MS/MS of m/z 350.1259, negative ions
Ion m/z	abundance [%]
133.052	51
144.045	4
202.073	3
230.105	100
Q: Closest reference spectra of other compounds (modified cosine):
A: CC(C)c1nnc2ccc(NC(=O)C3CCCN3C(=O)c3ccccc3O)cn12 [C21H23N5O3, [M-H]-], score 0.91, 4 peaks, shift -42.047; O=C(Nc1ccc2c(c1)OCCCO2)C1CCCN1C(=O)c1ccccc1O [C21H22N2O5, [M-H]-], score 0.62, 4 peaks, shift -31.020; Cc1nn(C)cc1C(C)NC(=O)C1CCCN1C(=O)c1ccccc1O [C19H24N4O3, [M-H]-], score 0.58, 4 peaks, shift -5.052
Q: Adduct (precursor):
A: [M-H]-
Q: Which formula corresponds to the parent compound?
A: C18H17N5O3
Q: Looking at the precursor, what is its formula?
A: C18H16N5O3-
Q: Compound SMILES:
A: O=C(Nc1ccc2nncn2c1)C1CCCN1C(=O)c1ccccc1O
Q: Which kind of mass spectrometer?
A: Bruker timsTOF Pro 2
Q: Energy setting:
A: 40 eV
Q: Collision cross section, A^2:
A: 194.5
